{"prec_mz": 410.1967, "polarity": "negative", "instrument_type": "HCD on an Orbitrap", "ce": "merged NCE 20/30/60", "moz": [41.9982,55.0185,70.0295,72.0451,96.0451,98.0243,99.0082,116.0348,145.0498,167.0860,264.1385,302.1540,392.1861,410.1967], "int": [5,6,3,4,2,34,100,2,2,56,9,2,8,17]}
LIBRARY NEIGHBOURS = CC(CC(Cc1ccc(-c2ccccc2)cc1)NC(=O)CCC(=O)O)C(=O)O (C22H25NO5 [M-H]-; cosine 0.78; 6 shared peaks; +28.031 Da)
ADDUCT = [M-H]-
CANDIDATE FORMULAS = C24H29NO5 (-1.5 ppm), C17H26FN7O4 (+2.3 ppm), C15H28F3N7OS (+2.8 ppm); 39 CHNOPSFCl formulas within 5 ppm
FORMULA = C24H29NO5
FRAGMENTS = 392.1861 C24H26NO4-; 264.1385 C18H18NO-; 167.0860 C13H11-; 99.0082 C4H3O3-; 98.0243 C4H4NO2-; 72.0451 C3H6NO-; 55.0185 C3H3O-; 41.9982 CNO-
SMILES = CCOC(=O)C(C)CC(Cc1ccc(-c2ccccc2)cc1)NC(=O)CCC(=O)O
NAME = Sacubitril
